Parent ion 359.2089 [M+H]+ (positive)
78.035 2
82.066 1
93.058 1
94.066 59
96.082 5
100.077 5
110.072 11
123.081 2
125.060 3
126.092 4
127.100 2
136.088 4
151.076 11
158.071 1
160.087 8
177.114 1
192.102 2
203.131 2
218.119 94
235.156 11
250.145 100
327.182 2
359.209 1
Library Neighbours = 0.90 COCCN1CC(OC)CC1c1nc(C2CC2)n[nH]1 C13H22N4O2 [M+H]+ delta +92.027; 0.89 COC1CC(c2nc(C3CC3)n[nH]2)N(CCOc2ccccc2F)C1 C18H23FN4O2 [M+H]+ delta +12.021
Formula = C19H26N4O3
Precursor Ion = C19H27N4O3+
Fragments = 250.145 C14H20NO3+, 218.119 C13H16NO2+, 94.066 C6H8N+
Groups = methoxy; tertiary amine; benzene ring; pyrrolidine
Smiles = COc1cccc(OCCN2CC(OC)CC2c2nc(C3CC3)n[nH]2)c1
Instrument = Bruker timsTOF Pro 2
Collision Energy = 40 eV
Ccs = 185.9
